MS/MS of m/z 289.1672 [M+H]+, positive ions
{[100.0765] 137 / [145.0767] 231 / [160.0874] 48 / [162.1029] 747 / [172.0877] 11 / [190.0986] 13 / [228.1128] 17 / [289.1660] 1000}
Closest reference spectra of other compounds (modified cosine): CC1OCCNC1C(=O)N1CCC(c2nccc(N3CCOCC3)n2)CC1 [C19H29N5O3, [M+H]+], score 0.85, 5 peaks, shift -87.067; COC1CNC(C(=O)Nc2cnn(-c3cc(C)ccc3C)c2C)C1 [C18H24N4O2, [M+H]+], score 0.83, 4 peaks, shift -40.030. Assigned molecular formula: C15H20N4O2. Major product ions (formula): 162.1029 C9H12N3+; 145.0767 C9H9N2+; 100.0765 C5H10NO+. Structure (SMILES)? Cc1ccc2[nH]c(CNC(=O)C3NCCOC3C)nc2c1. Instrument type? Bruker timsTOF Pro 2. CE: 20 eV.
